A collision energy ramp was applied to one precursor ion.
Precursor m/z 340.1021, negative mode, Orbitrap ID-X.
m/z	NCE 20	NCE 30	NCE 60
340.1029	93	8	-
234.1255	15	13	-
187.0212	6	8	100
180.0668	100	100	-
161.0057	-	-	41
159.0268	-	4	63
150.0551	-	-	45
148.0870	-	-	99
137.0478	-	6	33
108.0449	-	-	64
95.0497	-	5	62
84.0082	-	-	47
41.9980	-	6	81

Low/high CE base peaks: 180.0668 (C9H10NO3-) / 187.0212 (C11H7OS-).
The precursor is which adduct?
[M-H]-
Elemental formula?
C19H19NO3S
Please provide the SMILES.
c1(C)cc(C(=O)NCC(O)c2ccc(-c3ccsc3)cc2)c(C)o1
